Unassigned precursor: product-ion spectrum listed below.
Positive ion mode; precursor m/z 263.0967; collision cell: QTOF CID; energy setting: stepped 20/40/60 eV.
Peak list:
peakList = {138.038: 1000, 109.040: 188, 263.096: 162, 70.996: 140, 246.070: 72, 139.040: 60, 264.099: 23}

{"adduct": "[M+H]+", "neutral_losses": "H3N (ammonia) to 246.070", "formula": "C12H14N4OS", "smiles": "Cn1ccc(C(=O)NCc2csc(C3CC3)n2)n1"}
